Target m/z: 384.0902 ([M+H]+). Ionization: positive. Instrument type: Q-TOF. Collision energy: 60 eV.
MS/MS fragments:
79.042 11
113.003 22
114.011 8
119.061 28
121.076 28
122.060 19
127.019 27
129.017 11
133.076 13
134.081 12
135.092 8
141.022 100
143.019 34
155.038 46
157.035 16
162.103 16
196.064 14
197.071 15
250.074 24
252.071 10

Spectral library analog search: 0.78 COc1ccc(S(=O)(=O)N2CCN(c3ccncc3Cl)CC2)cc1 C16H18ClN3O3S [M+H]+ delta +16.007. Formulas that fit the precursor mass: C15H18ClN5O3S (+2.7 ppm), C11H20ClF2NO9 (+9.0 ppm), C14H23Cl2F4NS (-9.2 ppm), C23H13NO5 (+9.3 ppm); 158 CHNOPSFCl formulas within 10 ppm. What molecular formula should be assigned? C15H18ClN5O3S. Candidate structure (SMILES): O=S(=O)(c1cnn2c1OCCC2)N1CCN(c2ccncc2Cl)CC1.
